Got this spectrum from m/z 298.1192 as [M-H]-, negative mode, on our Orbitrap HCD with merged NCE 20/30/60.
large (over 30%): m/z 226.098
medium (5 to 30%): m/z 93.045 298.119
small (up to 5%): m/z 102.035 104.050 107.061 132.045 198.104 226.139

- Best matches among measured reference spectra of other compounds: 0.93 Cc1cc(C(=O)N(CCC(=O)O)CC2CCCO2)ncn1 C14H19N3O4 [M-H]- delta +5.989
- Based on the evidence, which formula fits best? C16H17N3O3
- Give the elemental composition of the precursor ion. C16H16N3O3-
- Product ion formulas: 226.098 C13H12N3O-; 104.050 C7H6N-; 93.045 C5H5N2-
- Unsaturation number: 10
- In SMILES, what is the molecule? c1ccccc1CN(CCC(=O)O)C(=O)c1cc(C)ncn1
